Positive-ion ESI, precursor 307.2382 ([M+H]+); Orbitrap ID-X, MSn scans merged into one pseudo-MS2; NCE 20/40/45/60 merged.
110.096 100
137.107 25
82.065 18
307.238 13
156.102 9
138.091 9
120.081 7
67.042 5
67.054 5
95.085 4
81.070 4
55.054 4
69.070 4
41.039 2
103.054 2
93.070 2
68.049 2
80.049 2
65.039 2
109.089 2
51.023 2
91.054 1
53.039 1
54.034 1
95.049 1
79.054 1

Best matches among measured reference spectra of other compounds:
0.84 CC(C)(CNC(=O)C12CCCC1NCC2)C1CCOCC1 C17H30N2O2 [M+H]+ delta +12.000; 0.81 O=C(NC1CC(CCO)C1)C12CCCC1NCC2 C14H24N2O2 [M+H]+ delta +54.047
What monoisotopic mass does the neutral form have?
306.2307
Best-fit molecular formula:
C18H30N2O2
Assigned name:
rac-(3aR,6aS)-N-{3-oxaspiro[5.5]undecan-9-yl}-octahydrocyclopenta[b]pyrrole-3a-carboxamide
Proposed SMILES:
O=C(NC1CCC2(CCOCC2)CC1)C12CCCC1NCC2
